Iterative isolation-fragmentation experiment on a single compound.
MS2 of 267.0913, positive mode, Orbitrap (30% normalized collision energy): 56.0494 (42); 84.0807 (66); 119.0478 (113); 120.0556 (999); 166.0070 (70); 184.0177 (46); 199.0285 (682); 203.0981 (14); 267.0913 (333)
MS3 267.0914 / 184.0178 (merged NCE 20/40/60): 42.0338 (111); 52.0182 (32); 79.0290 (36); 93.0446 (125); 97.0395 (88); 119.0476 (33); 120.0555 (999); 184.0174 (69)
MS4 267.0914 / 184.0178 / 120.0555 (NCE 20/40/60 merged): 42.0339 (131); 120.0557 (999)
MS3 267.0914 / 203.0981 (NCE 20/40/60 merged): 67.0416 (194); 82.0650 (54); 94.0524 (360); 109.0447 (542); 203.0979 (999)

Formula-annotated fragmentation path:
C11H15N4O2S+, minus C5H9N gives C6H6N3O2S+, minus O2S gives C6H6N3+
adduct	[M+H]+
formula	C11H14N4O2S
smiles	CCC1CC1NS(=O)(=O)c1cnc2cccnn12
name	N-[(1R,2R)-2-ethylcyclopropyl]imidazo[1,2-b]pyridazine-3-sulfonamide
